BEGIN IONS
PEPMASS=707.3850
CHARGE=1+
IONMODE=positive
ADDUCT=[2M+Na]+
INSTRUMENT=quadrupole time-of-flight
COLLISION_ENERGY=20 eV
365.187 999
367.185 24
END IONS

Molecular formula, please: C17H30N2O3S. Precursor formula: C34H60N4NaO6S2+.
